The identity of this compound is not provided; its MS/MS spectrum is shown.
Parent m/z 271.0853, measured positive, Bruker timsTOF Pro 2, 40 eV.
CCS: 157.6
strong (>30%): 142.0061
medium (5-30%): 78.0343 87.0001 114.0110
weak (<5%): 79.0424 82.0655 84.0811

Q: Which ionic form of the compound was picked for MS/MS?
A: [M+H]+
Q: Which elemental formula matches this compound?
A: C12H15ClN2O3
Q: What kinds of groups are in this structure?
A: carboxylic acid; amide; pyrrolidine; aryl chloride
Q: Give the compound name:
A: 1-(4-chloro-1-methyl-1H-pyrrole-2-carbonyl)-3-methylpyrrolidine-3-carboxylic acid
Q: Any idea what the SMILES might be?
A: Cn1cc(Cl)cc1C(=O)N1CCC(C)(C(=O)O)C1
